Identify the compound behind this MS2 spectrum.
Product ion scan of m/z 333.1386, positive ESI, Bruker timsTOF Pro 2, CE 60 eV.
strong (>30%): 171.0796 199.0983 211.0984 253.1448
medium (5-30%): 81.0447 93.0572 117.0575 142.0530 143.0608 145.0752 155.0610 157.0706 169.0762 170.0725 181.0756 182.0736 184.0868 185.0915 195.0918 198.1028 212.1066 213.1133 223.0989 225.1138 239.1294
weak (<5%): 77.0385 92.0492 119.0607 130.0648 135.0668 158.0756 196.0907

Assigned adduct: [M+H]+. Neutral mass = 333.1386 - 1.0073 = 332.1313 Da.
Elemental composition C16H20N4O2S (+1.9 ppm, RDBE 9), picked from 65 formulas within 10 ppm.
Fragment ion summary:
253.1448 C15H17N4+, loss of CH4O2S
225.1138 C13H13N4+, loss of C3H8O2S
211.0984 C12H11N4+, loss of C4H10O2S
199.0983 C11H11N4+, loss of C5H10O2S
93.0572 C6H7N+, loss of C10H14N3O2S
Interpreted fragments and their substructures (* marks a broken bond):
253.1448 *CC1CCN(c2cc(Nc3ccccc3)ncn2)C1
225.1138 *CCN(C*)c1cc(Nc2ccccc2)ncn1
93.0572 *Nc1ccccc1
We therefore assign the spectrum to N(c1ccccc1)c1cc(N2CCC(CS(C)(=O)=O)C2)ncn1, a compound of formula C16H20N4O2S.
